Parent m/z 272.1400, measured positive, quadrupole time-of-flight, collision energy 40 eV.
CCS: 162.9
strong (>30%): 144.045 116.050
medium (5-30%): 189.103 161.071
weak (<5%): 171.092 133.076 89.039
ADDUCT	[M+H]+
NEUTRAL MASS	271.1321
PRECURSOR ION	C15H18N3O2+
FRAGMENTS	189.103 C11H13N2O+; 161.071 C9H9N2O+; 144.045 C9H6NO+; 116.050 C8H6N+
FORMULA	C15H17N3O2
RDBE	9
GROUPS	amide, benzene ring, indole, pyrrolidine
SMILES	c12cc[nH]c1cc(C(=O)N1CC(C)C(C(N)=O)C1)cc2
